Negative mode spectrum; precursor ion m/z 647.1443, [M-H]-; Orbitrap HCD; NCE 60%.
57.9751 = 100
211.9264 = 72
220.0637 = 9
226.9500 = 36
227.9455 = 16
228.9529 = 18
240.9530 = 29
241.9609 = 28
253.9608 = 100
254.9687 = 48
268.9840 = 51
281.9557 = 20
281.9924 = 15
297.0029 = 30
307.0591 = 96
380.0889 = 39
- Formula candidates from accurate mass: C29H34Cl2N6O3S2 (+0.8 ppm), C29H30F2N4O7S2 (-1.3 ppm), C23H24N10O13 (-1.3 ppm), C28H38Cl2N2O7S2 (+2.8 ppm), C24H40Cl2FN4O5PS2 (-3.6 ppm); 619 CHNOPSFCl formulas within 5 ppm
- Assigned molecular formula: C29H34Cl2N6O3S2
- Major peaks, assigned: 281.9924 C11H9ClN3S2-, 227.9455 C7H3ClN3S2-
- Suggested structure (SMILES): O=C(Nc1nc(-c2cc(Cl)cs2)c(N2CCN(C3CCCCC3)CC2)s1)c1cnc(N2CCC(C(=O)O)CC2)c(Cl)c1
- Which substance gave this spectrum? Avatrombopag
